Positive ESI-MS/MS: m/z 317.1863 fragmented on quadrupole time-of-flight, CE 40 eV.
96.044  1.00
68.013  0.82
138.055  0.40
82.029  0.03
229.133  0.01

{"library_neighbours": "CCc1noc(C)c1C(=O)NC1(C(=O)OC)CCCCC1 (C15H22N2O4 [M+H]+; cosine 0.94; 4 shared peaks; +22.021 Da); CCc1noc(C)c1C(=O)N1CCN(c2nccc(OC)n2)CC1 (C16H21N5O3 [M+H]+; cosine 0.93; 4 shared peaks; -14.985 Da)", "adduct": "[M+H]+", "formula": "C18H24N2O3", "fragments": "138.055 C7H8NO2+, 96.044 C5H6NO+", "groups": "amide; methoxy; benzene ring", "smiles": "CCc1noc(C)c1C(=O)Nc1cc(C(C)(C)C)ccc1OC"}
